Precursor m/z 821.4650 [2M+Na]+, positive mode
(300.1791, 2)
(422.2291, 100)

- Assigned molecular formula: C20H29N7O2
- Functional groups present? amide, tertiary amine, piperidine, piperazine, pyrazole
- Structural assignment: C1CN(c2cnn(C3CCCN(C(=O)c4cc(CC)n[nH]4)C3)c(=O)c2)CCN1C
- Name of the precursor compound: 2-[1-(3-ethyl-1H-pyrazole-5-carbonyl)piperidin-3-yl]-5-(4-methylpiperazin-1-yl)-2,3-dihydropyridazin-3-one
- Which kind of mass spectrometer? Bruker timsTOF Pro 2
- Which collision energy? 20/40/60 eV combined
- CCS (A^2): 290.7
